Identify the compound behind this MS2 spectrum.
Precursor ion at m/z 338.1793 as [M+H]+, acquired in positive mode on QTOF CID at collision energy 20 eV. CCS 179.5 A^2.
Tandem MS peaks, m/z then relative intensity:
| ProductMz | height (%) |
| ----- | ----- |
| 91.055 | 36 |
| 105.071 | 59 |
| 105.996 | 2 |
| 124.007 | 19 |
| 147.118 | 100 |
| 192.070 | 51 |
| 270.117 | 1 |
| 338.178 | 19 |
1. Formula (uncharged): C18H27NO3S
2. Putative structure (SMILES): CC(NC(=O)CS(=O)(=O)C1CCCC1)C(C)(C)c1ccccc1
3. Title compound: 2-(cyclopentanesulfonyl)-N-(3-methyl-3-phenylbutan-2-yl)acetamide
